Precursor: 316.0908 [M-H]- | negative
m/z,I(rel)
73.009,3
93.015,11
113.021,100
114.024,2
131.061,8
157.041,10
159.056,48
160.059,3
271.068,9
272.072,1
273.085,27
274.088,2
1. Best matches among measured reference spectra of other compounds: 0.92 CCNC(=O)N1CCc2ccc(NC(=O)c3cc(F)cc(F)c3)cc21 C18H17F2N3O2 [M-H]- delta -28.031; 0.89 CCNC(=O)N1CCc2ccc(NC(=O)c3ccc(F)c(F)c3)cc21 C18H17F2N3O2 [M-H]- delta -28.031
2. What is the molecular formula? C16H13F2N3O2
3. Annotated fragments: 273.085 C15H11F2N2O-, 271.068 C15H9F2N2O-, 159.056 C9H7N2O-, 131.061 C8H7N2-, 113.021 C6H3F2-, 93.015 C6H2F-
4. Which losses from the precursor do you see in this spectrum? CHNO (isocyanic acid) to 273.085, CH3NO (formamide (or NH3 + CO)) to 271.068
5. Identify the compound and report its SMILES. NC(=O)N1CCc2cc(NC(=O)c3ccc(F)c(F)c3)ccc21
6. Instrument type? Bruker timsTOF Pro 2
7. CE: 40 eV
8. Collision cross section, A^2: 175.0
